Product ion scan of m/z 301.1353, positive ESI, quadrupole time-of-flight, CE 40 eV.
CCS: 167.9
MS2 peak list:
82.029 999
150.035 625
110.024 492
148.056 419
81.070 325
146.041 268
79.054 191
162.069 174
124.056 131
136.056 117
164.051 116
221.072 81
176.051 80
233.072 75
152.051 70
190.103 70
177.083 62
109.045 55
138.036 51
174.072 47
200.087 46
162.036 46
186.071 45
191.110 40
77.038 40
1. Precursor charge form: [M+H]+
2. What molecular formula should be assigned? C17H17FN2O2
3. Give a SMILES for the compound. Cc1cc(C(=O)N2CC3(CCCC3)c3c(F)cccc32)on1
4. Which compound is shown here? 4'-fluoro-1'-(3-methyl-1,2-oxazole-5-carbonyl)-1',2'-dihydrospiro[cyclopentane-1,3'-indole]
